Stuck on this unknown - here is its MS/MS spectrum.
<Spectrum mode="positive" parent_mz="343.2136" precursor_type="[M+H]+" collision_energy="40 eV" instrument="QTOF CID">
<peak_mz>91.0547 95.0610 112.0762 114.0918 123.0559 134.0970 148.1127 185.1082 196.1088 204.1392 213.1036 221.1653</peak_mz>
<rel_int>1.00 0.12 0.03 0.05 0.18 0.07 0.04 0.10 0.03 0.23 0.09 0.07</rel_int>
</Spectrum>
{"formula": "C19H26N4O2", "groups": "amide, tertiary amine, benzene ring, pyrazole", "smiles": "c1c(CC(=O)NCC2CN(Cc3ccccc3)CCCO2)n[nH]c1C"}
